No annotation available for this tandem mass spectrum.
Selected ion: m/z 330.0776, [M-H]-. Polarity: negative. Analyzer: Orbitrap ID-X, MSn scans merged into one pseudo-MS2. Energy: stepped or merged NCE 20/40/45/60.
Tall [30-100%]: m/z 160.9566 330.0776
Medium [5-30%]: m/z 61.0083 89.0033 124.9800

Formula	C14H19Cl2N3O2
Smiles	CN1CCN(C)C(CNC(=O)c2c(O)cc(Cl)cc2Cl)C1
